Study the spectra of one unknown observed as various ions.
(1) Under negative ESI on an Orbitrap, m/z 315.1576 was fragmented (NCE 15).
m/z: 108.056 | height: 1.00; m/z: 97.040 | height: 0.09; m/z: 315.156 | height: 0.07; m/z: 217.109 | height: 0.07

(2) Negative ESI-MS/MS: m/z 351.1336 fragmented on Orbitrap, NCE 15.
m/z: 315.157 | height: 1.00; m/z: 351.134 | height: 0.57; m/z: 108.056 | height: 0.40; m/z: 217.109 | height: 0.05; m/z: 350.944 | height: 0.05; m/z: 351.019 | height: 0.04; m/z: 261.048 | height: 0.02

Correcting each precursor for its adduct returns 316.1649 from 315.1576 as [M-H]-; 316.1642 from 351.1336 as [M+Cl]-.
{"formula": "C15H20N6O2", "fragments": "from the [M+Cl]- precursor, 315.157 C15H19N6O2-, 217.109 C11H13N4O-, 108.056 C5H6N3-", "smiles": "Cc1ncc(NC(=O)NC2CCCC2Oc2cnn(C)c2)cn1"}
